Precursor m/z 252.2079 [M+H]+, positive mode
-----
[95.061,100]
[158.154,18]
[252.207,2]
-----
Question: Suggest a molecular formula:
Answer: C14H25N3O
Question: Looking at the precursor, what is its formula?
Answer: C14H26N3O+
Question: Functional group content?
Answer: secondary amine, pyrazole
Question: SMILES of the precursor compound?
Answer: CC(C)(C)C1OCCC1CNCc1c[nH]nc1C
Question: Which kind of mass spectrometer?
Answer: Bruker timsTOF Pro 2
Question: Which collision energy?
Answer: 20 eV
Question: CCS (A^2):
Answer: 162.5
